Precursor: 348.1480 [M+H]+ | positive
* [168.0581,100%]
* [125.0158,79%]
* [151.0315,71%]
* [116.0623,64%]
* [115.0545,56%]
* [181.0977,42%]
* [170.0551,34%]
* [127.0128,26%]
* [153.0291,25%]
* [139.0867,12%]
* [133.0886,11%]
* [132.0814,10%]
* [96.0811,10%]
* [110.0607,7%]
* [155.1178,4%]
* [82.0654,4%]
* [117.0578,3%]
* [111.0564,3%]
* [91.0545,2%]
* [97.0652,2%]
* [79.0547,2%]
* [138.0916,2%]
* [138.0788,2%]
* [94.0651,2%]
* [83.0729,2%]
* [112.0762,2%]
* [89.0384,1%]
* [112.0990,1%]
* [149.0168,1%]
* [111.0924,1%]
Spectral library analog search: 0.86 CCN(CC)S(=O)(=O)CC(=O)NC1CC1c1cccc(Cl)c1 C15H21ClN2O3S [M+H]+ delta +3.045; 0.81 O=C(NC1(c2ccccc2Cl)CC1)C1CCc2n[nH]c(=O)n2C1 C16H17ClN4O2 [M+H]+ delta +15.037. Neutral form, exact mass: 347.1401. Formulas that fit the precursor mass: C18H22ClN3O2 (+1.9 ppm), C15H23ClF5N (-9.2 ppm), C14H18ClN9 (+9.7 ppm); 66 CHNOPSFCl formulas within 10 ppm. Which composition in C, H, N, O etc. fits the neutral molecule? C18H22ClN3O2. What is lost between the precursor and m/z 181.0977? C9H10ClN. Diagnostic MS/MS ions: 125.0158 = chlorobenzyl. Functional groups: urea, benzene ring, aryl chloride. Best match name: 3-[2-(3-chlorophenyl)cyclopropyl]-1-[3-(3,5-dimethyl-1,2-oxazol-4-yl)propyl]urea. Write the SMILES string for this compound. Cc1onc(C)c1CCCNC(=O)NC1CC1c1cccc(Cl)c1. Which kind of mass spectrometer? Bruker timsTOF Pro 2. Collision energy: 40 eV. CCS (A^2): 174.4.
